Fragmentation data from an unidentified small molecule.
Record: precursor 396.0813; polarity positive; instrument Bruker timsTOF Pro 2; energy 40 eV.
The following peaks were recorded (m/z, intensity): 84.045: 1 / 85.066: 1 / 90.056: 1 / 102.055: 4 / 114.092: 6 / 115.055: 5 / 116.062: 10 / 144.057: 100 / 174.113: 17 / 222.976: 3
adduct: [M+H]+
neutral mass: 395.0732
precursor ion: C18H23BrNO4+
formula: C18H22BrNO4
rdbe: 8
smiles: O=C(O)CCN(C(=O)C1CC1c1cccc(Br)c1)C1CCOCC1
